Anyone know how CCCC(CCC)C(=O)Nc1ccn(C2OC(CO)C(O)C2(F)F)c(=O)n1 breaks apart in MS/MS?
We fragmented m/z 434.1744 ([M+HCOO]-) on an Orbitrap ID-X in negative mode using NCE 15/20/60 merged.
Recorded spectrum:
DOMINANT: 388.1669
INTERMEDIATE: 41.9981,109.0204,110.0357,191.1188,222.0516,236.1398,318.1446,345.1616
MINOR: 44.9978,96.0252,119.0248,129.0267,292.1658,305.1496,348.1548,368.1609
